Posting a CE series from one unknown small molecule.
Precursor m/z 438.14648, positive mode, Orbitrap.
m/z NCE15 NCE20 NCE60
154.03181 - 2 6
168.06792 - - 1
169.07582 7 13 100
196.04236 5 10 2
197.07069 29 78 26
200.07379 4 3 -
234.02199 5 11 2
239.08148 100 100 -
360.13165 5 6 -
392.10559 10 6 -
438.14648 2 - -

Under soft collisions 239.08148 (C14H11N2O2+) leads; under hard collisions 169.07582 (C11H9N2+) leads.
Which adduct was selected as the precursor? [M+H]+. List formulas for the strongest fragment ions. 239.08148 C14H11N2O2+, 234.02199 C11H8NO3S+, 197.07069 C12H9N2O+, 169.07582 C11H9N2+. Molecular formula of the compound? C23H23N3O4S. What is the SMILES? c1ccc2cccc3c2c1NC(CC(=O)Nc1sc(C)c(C)c1C(=O)OCC)C(=O)N3.
